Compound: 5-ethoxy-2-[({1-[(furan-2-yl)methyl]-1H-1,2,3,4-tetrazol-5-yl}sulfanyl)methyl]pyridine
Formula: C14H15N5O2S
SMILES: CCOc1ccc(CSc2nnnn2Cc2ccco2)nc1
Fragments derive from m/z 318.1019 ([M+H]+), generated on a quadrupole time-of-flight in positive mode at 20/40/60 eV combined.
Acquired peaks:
81.034:100% = C5H5O+ | 108.044:30% = C6H6NO+ | 136.076:16% = C8H10NO+ | 137.083:9% | 140.017:26% = C6H6NOS+ | 168.048:64% = C8H10NOS+ | 181.056:11% | 318.102:11% = C14H16N5O2S+
Collision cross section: 174.1
